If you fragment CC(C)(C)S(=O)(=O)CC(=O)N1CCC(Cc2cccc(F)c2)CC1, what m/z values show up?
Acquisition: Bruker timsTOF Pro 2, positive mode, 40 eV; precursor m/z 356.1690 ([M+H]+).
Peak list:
Ion m/z  INTENSITY  ion
236.1452  100  C14H19FNO+
218.1345  21  C14H17FN+
194.1347  20  C12H17FN+
109.0454  16  C7H6F+
220.1138  14  C13H15FNO+
135.0609  14  C9H8F+
126.0921  11  C7H12NO+
148.0682  7  C10H9F+
192.1188  6  C12H15FN+
178.1035  6  C11H13FN+
147.0610  5  C10H8F+
175.0928  5  C12H12F+
Ion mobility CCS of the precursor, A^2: 187.7
